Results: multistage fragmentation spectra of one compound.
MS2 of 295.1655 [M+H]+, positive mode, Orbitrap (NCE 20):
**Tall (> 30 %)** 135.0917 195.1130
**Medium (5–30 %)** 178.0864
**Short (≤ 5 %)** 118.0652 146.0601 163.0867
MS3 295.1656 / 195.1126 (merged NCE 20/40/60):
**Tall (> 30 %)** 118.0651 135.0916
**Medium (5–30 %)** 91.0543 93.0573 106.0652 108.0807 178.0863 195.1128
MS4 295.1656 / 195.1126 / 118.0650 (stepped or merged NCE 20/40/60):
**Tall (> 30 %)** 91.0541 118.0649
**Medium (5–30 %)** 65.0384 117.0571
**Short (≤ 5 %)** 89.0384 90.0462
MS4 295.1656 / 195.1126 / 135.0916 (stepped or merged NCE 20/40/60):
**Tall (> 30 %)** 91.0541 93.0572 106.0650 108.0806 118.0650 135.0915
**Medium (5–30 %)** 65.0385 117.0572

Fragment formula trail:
C15H23N2O4+, minus C5H8O2 gives C10H15N2O2+, minus C2H7NO2 gives C8H8N+
C15H23N2O4+, minus C5H8O2 gives C10H15N2O2+, minus C2H4O2 gives C8H11N2+
{"formula": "C15H22N2O4", "smiles": "COC(=O)C(Cc1cccc(N)c1)NC(=O)OC(C)(C)C"}
